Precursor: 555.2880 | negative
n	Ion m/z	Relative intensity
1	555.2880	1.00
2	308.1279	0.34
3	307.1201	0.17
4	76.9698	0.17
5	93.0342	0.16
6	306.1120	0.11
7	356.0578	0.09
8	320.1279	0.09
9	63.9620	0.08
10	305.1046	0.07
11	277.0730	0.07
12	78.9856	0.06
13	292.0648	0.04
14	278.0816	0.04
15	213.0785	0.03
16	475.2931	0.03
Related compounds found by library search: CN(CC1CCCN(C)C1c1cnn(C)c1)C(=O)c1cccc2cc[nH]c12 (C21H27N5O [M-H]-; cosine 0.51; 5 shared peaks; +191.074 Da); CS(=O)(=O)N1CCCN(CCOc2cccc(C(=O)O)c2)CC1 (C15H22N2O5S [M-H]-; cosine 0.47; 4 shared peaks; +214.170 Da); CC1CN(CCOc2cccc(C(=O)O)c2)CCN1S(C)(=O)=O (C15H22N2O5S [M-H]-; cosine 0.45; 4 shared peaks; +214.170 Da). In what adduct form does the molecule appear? [M-H]-. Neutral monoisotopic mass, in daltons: 556.2971. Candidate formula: C31H44N2O5S. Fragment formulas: 320.1279 C20H18NO3-; 308.1279 C19H18NO3-; 307.1201 C19H17NO3-; 306.1120 C19H16NO3-; 305.1046 C19H15NO3-; 93.0342 C6H5O-; 76.9698 CHO2S-; 63.9620 O2S-. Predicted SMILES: CCCCc1oc2ccc(NS(C)(=O)=O)cc2c1C(=O)c1ccc(OCCCN(CCCC)CCCC)cc1. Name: Dronedarone. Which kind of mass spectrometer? Orbitrap ID-X. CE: NCE 20/60 merged.
